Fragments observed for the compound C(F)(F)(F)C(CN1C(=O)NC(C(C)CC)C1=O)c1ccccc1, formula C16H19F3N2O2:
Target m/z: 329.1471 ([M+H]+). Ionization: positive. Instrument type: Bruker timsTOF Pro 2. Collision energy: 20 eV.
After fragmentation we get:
329.1473		70,
309.1415		100,
289.1350		4,
281.1457		32,
261.1397		16,
176.0515		4,
173.0580		4,
169.0978		32,
153.0522		7,
150.0724		3,
141.1026		53,
86.0963		8
CCS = 167.5
